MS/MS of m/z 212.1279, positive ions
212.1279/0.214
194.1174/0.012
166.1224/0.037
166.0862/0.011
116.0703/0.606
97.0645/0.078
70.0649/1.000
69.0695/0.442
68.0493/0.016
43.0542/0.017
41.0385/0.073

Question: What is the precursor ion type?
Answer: [M+H]+
Question: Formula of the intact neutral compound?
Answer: C11H17NO3
Question: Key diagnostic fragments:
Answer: 70.0649 = pyrrolinium (proline/pyrrolidine immonium)
Question: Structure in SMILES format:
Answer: O=C(O)C1CCCN1C(=O)C1CCCC1
Question: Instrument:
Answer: Orbitrap ID-X, MSn scans merged into one pseudo-MS2
Question: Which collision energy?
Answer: merged NCE 15/20/30/40/60
